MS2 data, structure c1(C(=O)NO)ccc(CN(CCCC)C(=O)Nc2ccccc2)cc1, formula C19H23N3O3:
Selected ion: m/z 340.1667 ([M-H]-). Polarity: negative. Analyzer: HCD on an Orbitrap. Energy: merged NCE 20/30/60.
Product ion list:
mz 41.998 intens 8
mz 57.993 intens 28
mz 92.050 intens 38
mz 122.061 intens 4
mz 221.129 intens 100
mz 323.163 intens 2
mz 340.165 intens 59
